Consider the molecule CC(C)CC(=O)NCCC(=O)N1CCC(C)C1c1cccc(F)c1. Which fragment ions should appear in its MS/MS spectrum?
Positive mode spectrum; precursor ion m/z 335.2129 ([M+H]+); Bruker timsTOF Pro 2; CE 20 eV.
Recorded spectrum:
{114.092, 33} {156.102, 418} {163.093, 25} {180.119, 999} {234.130, 644} {251.156, 870} {317.203, 30} {335.214, 945}
CCS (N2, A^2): 183.7
